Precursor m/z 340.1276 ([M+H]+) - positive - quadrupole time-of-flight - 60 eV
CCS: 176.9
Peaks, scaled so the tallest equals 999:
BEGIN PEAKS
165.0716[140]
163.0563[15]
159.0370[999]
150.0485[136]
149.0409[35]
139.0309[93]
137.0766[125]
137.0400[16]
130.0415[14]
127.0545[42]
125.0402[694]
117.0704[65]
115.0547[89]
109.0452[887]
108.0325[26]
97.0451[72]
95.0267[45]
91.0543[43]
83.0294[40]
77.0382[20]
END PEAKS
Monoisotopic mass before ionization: 339.1195
Can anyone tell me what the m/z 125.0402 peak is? C7H6FO+
Proposed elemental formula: C16H16F3N3O2
Structure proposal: c12cc(F)ccc1C(NC(=O)c1ccn(CC(F)F)n1)CCCO2
